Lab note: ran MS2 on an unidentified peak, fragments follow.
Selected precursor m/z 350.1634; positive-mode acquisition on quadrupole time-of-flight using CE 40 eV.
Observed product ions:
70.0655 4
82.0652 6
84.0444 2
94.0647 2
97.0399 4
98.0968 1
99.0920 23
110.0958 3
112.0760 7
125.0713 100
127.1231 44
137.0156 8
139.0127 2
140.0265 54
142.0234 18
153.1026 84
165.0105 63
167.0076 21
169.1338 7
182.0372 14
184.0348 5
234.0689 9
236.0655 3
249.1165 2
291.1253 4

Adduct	[M+H]+
Formula	C18H24ClN3O2
Smiles	CC(=O)NC(CC(=O)N1CCC(N2CCC2)C1)c1ccc(Cl)cc1
Name	N-{3-[3-(azetidin-1-yl)pyrrolidin-1-yl]-1-(4-chlorophenyl)-3-oxopropyl}acetamide
